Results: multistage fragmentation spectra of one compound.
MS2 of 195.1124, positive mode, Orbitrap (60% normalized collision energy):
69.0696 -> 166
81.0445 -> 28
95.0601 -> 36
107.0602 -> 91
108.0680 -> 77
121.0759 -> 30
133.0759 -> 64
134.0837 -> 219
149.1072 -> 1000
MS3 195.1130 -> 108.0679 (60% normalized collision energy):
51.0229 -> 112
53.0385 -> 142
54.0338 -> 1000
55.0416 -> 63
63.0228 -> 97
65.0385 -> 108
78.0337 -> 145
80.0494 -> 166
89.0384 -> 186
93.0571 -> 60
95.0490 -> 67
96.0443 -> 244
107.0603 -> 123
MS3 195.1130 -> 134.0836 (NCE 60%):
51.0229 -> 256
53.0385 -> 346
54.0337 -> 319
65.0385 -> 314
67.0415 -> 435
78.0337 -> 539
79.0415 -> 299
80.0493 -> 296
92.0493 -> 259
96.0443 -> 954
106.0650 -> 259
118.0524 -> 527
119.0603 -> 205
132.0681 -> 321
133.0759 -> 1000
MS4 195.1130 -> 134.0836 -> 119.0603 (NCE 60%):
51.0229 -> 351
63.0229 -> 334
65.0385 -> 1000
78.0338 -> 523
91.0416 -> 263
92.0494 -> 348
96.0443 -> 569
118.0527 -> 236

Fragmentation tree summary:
C10H15N2O2+ -(C4H7O2)-> C6H8N2+
C10H15N2O2+ -(C2H5O2)-> C8H10N2+ -(CH3)-> C7H7N2+
ADDUCT	[M+H]+
FORMULA	C10H14N2O2
SMILES	CC1CCCn2c(CC(=O)O)cnc21
